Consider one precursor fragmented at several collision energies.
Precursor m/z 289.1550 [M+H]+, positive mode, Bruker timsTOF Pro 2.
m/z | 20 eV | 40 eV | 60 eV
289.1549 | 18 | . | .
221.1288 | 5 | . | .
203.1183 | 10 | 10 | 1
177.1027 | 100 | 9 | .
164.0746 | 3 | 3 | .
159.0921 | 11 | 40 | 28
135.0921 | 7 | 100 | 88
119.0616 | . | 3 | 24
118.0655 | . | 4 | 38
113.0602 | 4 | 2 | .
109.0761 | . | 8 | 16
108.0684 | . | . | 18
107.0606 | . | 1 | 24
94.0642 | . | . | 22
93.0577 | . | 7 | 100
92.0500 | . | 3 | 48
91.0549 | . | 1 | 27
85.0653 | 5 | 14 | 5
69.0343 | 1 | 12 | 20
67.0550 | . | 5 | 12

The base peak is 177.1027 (C10H13N2O+) when the collision energy is low and 93.0577 (C6H7N+) when it is high.
fragments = 203.1183 C12H15N2O+; 177.1027 C10H13N2O+; 159.0921 C10H11N2+; 135.0921 C8H11N2+; 119.0616 C7H7N2+; 118.0655 C8H8N+; 109.0761 C6H9N2+; 108.0684 C6H8N2+
formula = C16H20N2O3
name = 4-methyl-5-(oxane-3-carbonyl)-2,3,4,5-tetrahydro-1H-1,5-benzodiazepin-2-one
smiles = CC1CC(=O)Nc2ccccc2N1C(=O)C1CCCOC1
